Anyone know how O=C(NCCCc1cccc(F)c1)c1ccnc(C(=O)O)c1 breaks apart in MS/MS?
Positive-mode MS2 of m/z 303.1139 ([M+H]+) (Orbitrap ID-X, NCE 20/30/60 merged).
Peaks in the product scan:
dominant, above 30% of base peak | 257.108 [C15H14FN2O+], 303.114 [C16H16FN2O3+]
intermediate, 5-30% | 212.087, 133.045 [C9H6F+], 159.060, 185.064, 186.072, 200.087
